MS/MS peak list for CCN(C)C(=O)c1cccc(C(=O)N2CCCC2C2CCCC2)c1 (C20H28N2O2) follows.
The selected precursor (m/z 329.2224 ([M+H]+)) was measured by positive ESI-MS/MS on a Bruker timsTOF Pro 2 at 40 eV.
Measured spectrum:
mz,norm. int.
79.0542,0.02
81.0695,0.07
105.0338,0.04
105.0702,0.04
133.0288,0.50
147.0683,0.05
148.0394,0.06
162.0919,0.08
190.0869,1.00
207.1133,0.03
